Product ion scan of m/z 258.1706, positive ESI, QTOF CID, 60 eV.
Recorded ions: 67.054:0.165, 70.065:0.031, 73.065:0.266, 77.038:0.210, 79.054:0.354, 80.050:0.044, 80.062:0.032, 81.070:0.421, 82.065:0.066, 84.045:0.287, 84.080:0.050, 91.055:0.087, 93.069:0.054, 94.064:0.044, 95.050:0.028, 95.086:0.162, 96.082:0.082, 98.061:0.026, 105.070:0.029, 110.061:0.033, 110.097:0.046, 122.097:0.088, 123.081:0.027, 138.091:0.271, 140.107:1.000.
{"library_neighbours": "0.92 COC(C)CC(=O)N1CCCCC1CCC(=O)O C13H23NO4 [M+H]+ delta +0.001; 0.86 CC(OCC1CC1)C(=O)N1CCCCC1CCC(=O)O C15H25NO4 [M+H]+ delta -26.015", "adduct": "[M+H]+", "formula": "C13H23NO4", "fragments": "140.107 C8H14NO+, 81.070 C6H9+, 79.054 C6H7+", "groups": "carboxylic acid; amide; methoxy; piperidine", "smiles": "CCC(OC)C(=O)N1CCCCC1CCC(=O)O", "name": "3-[1-(2-methoxybutanoyl)piperidin-2-yl]propanoic acid"}
